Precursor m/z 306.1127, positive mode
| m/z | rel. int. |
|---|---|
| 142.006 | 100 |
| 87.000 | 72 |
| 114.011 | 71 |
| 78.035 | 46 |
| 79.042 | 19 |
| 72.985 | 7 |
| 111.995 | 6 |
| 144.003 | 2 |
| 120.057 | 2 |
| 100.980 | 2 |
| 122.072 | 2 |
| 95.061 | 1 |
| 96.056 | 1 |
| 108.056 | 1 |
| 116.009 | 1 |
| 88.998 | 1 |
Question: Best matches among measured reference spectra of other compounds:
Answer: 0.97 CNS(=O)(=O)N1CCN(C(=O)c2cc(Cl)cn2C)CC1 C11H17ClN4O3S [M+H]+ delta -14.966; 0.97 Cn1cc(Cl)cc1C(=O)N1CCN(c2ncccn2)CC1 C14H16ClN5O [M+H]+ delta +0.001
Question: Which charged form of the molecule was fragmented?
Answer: [M+H]+
Question: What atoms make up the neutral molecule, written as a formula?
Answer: C14H16ClN5O
Question: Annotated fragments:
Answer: 142.006 C6H5ClNO+; 114.011 C5H5ClN+; 111.995 C5H3ClN+; 79.042 C5H5N+; 78.035 C5H4N+
Question: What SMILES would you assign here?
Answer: Clc1cc(C(=O)N2CCN(c3cccnn3)CC2)n(C)c1
Question: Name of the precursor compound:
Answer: 3-[4-(4-chloro-1-methyl-1H-pyrrole-2-carbonyl)piperazin-1-yl]pyridazine
Question: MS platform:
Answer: Bruker timsTOF Pro 2
Question: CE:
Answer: 60 eV
